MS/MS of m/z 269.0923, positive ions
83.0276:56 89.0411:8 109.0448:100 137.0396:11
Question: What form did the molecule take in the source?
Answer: [M+H]+
Question: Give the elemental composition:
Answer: C12H13FN2O4
Question: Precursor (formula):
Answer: C12H14FN2O4+
Question: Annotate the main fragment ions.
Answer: 137.0396 C8H6FO+; 109.0448 C7H6F+
Question: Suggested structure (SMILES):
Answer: Cc1ccc(F)c(C(=O)NCC(=O)NCC(=O)O)c1
Question: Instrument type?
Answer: Bruker timsTOF Pro 2
Question: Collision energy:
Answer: 60 eV
